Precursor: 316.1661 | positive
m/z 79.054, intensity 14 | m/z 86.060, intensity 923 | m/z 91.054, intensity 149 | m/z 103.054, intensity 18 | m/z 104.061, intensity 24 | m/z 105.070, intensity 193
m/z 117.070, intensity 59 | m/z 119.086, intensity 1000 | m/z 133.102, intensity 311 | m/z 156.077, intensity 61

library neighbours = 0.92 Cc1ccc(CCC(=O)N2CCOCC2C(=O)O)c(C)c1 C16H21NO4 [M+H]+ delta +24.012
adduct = [M+H]+
candidate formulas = C17H21N3O3 (+1.7 ppm), C11H22N7O2P (+5.0 ppm), C10H18FN9O2 (+6.6 ppm), C12H27FNO5P (-7.2 ppm); 34 CHNOPSFCl formulas within 10 ppm
formula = C17H21N3O3
precursor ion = C17H22N3O3+
fragments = 156.077 C6H10N3O2+; 133.102 C10H13+; 119.086 C9H11+; 117.070 C9H9+; 105.070 C8H9+; 91.054 C7H7+; 86.060 C4H8NO+
diagnostic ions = 91.054 = benzyl/tropylium
groups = amide, benzene ring, morpholine
smiles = CCc1ccc(CCC(=O)N2CCOCC2c2ncon2)cc1
instrument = Bruker timsTOF Pro 2
collision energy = 40 eV
ccs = 173.9
